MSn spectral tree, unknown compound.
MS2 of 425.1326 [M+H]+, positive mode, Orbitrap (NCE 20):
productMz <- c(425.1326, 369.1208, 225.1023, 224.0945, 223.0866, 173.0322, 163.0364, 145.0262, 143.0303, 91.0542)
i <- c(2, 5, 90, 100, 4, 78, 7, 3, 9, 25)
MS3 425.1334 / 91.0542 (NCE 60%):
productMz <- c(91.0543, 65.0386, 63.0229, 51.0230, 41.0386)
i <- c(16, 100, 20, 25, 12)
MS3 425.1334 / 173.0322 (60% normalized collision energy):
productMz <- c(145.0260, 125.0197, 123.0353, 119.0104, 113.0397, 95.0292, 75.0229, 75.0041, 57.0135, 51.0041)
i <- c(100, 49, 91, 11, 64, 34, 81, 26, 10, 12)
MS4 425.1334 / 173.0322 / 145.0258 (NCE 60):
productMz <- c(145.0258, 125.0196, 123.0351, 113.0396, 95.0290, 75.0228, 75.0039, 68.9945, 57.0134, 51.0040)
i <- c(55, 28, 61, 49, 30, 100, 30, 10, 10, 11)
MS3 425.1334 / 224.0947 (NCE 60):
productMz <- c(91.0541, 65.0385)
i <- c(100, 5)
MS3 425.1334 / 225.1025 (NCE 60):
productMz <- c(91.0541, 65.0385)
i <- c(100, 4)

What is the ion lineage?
C21H16F3N6O+, minus C14H9F3N6O gives C7H7+
Question: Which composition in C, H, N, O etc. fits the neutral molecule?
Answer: C21H15F3N6O
Question: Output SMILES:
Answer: O=C(c1nnn(-c2ccc(C(F)(F)F)cc2)n1)N(Cc1ccccc1)c1ccccn1
